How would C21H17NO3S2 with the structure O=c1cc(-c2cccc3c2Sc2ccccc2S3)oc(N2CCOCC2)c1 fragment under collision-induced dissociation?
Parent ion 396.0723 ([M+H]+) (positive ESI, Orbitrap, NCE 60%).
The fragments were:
strong (>30%): 68.997 70.029 88.076 114.055 208.034 240.006
medium (5-30%): 42.034 70.065 185.042 197.042 209.042 214.999 221.042 229.014 238.999 241.014 242.994 253.014 266.994 396.072
